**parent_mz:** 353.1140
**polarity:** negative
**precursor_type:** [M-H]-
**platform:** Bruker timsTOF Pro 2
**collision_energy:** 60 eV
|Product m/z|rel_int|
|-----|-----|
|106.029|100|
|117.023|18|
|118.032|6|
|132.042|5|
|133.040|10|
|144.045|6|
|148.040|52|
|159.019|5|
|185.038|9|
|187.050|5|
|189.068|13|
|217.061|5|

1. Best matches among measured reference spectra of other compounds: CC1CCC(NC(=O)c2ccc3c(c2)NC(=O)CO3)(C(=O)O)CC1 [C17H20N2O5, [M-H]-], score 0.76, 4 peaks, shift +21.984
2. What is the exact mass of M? 354.1216
3. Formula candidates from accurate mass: C19H18N2O5 (-0.8 ppm), C15H14F4N6 (-0.9 ppm), C11H23Cl2F3N4O (+3.3 ppm); 93 CHNOPSFCl formulas within 10 ppm
4. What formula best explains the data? C19H18N2O5
5. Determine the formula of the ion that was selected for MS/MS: C19H17N2O5-
6. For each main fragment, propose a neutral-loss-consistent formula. 189.068 C10H9N2O2-; 185.038 C10H5N2O2-; 148.040 C8H6NO2-; 118.032 C7H4NO-; 117.023 C7H3NO-; 106.029 C6H4NO-
7. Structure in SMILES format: C(=O)(O)CN(CCc1ccccc1)C(=O)c1ccc2c(c1)NC(=O)CO2
8. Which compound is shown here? 2-[1-(3-oxo-3,4-dihydro-2H-1,4-benzoxazin-6-yl)-N-(2-phenylethyl)formamido]acetic acid
